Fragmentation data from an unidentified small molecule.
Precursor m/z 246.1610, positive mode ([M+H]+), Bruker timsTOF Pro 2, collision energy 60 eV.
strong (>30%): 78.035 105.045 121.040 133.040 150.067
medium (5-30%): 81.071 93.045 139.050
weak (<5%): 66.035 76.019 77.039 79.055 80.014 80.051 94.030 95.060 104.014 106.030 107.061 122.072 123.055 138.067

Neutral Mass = 245.1528
Precursor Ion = C14H20N3O+
Fragments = 150.067 C7H8N3O+, 121.040 C6H5N2O+, 105.045 C6H5N2+
Formula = C14H19N3O
Rdbe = 7
Groups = amide; pyridine; pyrrolidine
Smiles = NC(=O)c1ccnc(N2CCC3CCCCC32)c1
